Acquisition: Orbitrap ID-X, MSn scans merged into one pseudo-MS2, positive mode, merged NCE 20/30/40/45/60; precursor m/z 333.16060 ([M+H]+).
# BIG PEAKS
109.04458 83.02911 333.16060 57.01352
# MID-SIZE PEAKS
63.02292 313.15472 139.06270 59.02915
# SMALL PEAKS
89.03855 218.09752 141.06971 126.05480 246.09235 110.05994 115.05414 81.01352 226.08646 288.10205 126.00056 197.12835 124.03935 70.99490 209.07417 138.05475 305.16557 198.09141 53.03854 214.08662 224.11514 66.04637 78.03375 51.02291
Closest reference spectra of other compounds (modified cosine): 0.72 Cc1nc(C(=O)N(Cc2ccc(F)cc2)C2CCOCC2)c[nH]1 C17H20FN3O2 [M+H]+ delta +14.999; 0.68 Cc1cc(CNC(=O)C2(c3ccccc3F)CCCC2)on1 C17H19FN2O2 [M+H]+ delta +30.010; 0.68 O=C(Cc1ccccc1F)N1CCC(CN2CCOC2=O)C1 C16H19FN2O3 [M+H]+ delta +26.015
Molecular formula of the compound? C18H21FN2O3
Determine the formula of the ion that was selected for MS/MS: C18H22FN2O3+
Parent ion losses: FH (hydrogen fluoride) to 313.15472
Which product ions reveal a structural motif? 109.04458 = fluorobenzyl
Which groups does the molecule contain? amide; benzene ring; pyridine; aryl fluoride
Which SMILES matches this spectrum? Cc1cc(=O)c(OCc2ccccc2F)cn1CC(=O)NC(C)C
